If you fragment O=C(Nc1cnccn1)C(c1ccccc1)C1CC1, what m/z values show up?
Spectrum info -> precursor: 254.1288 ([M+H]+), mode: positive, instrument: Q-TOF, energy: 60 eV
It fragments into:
91.055 100 C7H7+
96.056 26 C4H6N3+
115.055 22 C9H7+
116.062 19 C9H8+
128.063 8 C10H8+
129.070 7 C10H9+
79.029 5 C4H3N2+
131.085 5 C10H11+
